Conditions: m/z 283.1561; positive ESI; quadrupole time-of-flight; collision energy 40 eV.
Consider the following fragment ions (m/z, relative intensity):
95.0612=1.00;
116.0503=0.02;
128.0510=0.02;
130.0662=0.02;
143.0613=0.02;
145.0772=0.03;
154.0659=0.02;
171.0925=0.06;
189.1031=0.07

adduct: [M+H]+
formula: C16H18N4O
smiles: c1(C#N)cccc(C2CN(Cc3n[nH]cc3C)CCO2)c1
